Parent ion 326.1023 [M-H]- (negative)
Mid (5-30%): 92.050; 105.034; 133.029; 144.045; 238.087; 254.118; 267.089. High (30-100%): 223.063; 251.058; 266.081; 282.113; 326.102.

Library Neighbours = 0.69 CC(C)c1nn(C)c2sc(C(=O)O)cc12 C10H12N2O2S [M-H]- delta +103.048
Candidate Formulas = C13H17F4NO4 (+0.6 ppm), C11H19F6NOS (+1.3 ppm), C18H17NO5 (-3.4 ppm), C10H19ClFN5O4 (-4.2 ppm); 29 CHNOPSFCl formulas within 5 ppm
Formula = C18H17NO5
Fragments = 282.113 C17H16NO3-; 266.081 C16H12NO3-; 251.058 C15H9NO3-
Rdbe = 11
Name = tranilast
Smiles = COc1ccc(C=CC(=O)Nc2ccccc2C(=O)O)cc1OC
Instrument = Orbitrap ID-X
Collision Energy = NCE 20/30/60 merged
